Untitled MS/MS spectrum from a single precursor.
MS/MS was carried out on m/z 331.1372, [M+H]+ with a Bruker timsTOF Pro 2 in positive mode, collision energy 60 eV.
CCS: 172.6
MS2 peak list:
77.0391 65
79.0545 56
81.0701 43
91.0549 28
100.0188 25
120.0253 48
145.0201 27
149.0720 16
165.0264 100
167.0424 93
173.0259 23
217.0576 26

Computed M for [M+H]+: 331.1372 - 1.0073 = 330.1299
Tolerance 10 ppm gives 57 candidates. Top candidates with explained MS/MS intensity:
C12H22N6OS2 +0.8 ppm, 87%
C17H16F2N4O +2.1 ppm, 100%
C14H23ClN4OS +5.5 ppm, 87%
C13H23N4O2PS +6.0 ppm, 100%
Tied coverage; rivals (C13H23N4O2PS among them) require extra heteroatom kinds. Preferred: C17H16F2N4O, +2.1 ppm, RDBE 11.
Subformula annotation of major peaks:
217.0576 C12H7F2N2+, loss of C5H10N2O
167.0424 C8H5F2N2+, loss of C9H12N2O
165.0264 C8H3F2N2+, loss of C9H14N2O
149.0720 C8H9N2O+, loss of C9H8F2N2
145.0201 C8H2FN2+, loss of C9H15FN2O
81.0701 C6H9+, loss of C11H8F2N4O
79.0545 C6H7+, loss of C11H10F2N4O
77.0391 C6H5+, loss of C11H12F2N4O; phenyl
Fragment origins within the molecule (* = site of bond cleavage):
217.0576 *C1(*)CCN(c2c(F)cc(C#N)cc2F)CC1
Identified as 3,5-difluoro-4-[1-(5-methyl-1,3,4-oxadiazol-2-yl)-6-azaspiro[2.5]octan-6-yl]benzonitrile (C17H16F2N4O); SMILES: Cc1nnc(C2CC23CCN(c2c(F)cc(C#N)cc2F)CC3)o1
